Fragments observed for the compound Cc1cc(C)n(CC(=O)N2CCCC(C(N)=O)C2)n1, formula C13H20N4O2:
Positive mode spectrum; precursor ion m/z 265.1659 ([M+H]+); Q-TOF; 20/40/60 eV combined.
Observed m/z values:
strong (>30%): 109.0764 [C6H9N2+] 265.1667 [C13H21N4O2+]
medium (5-30%): 82.0655 [C5H8N+] 94.0653 [C6H8N+] 137.0713 [C7H9N2O+] 141.1028 [C7H13N2O+] 152.0715 [C8H10NO2+] 248.1401 [C13H18N3O2+]
weak (<5%): 68.0496 [C4H6N+] 79.0544 [C6H7+] 80.0497 [C5H6N+] 84.0810 [C5H10N+] 112.0757 [C6H10NO+] 129.1024 [C6H13N2O+] 155.0825 [C7H11N2O2+]
